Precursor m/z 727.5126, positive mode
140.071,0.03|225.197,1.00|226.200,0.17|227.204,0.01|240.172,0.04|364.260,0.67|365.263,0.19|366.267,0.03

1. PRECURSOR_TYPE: [2M+H]+
2. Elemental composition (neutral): C20H33N3O3
3. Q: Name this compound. rac-2-cyclohexyl-N-[(3R,4S)-4-methyl-1-(7-oxoazepane-4-carbonyl)pyrrolidin-3-yl]acetamide
4. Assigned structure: CC1CN(C(=O)C2CCNC(=O)CC2)CC1NC(=O)CC1CCCCC1
5. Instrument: Bruker timsTOF Pro 2
6. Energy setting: 40 eV
7. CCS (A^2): 272.1
